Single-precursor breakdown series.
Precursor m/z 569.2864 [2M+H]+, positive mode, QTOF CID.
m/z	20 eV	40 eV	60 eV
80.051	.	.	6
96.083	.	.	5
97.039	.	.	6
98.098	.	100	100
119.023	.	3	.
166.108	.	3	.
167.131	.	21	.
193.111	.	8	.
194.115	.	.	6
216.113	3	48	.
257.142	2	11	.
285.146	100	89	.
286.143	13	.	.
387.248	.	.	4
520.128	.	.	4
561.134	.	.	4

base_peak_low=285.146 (C14H17N6O+); base_peak_high=98.098 (C6H12N+)
- Identify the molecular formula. C14H16N6O
- Enter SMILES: N#Cc1c[nH]c(C(=O)N2CCC(Cn3ccnn3)CC2)c1
